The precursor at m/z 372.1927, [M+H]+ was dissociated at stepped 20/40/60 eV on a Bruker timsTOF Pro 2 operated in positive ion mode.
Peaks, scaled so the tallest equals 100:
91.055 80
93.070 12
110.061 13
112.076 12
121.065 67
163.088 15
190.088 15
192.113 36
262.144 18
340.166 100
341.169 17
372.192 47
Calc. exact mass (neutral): 371.1845
Main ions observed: 340.166 C19H22N3O3+; 121.065 C8H9O+; 91.055 C7H7+
Label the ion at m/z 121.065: C8H9O+
Which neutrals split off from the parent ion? CH4O (methanol) to 340.166
Q: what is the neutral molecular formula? C20H25N3O4
Which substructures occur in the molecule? amide, methoxy, benzene ring, piperidine
Propose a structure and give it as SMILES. COC1(c2nc(C3CC3)no2)CCN(C(=O)COc2ccccc2C)CC1
Common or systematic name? 1-[4-(3-cyclopropyl-1,2,4-oxadiazol-5-yl)-4-methoxypiperidin-1-yl]-2-(2-methylphenoxy)ethan-1-one
